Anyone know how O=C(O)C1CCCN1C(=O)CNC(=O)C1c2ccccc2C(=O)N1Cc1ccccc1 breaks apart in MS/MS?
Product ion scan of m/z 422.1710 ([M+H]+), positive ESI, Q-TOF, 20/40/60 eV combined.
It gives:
70.065 127 C4H8N+
91.054 999 C7H7+
116.071 513 C5H10NO2+
222.092 148 C15H12NO+
279.113 60 C17H15N2O2+
307.108 107 C18H15N2O3+
422.171 131 C23H24N3O5+
